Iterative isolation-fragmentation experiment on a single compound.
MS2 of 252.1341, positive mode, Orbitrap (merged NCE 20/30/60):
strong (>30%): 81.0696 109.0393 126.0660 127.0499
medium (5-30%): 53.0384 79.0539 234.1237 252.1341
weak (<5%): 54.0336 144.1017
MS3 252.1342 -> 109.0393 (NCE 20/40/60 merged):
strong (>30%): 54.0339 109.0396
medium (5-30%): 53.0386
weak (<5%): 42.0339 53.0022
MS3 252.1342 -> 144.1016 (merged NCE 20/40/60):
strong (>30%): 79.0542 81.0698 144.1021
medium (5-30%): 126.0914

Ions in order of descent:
C12H18N3O3+ -(C7H13NO2)-> C5H5N2O+
C12H18N3O3+ -(C5H4N2O)-> C7H14NO2+
Question: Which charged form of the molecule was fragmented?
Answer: [M+H]+
Question: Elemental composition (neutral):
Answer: C12H17N3O3
Question: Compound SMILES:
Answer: OC(=O)C1CCC(NC(=O)c2cc(C)[nH]n2)CC1
